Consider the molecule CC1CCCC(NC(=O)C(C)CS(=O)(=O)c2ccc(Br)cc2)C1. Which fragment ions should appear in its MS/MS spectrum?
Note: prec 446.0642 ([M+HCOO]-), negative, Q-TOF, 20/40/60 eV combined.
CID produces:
218.912 100
400.056 23
218.918 15
78.919 13
154.950 10
CCS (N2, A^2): 191.0
